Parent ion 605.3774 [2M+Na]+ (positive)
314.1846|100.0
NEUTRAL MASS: 291.1947
FORMULA: C16H25N3O2
INSTRUMENT: Bruker timsTOF Pro 2
COLLISION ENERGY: 40 eV
CCS: 238.2
